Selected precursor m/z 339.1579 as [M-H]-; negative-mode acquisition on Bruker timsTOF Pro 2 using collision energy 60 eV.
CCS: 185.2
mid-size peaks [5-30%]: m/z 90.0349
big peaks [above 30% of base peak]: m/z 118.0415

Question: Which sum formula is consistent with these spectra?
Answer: C17H20N6O2
Question: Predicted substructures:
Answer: amide; benzene ring; pyrazole
Question: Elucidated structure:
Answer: CC1Cc2c(C(=O)NCCn3nnc4ccccc43)n[nH]c2C(C)O1
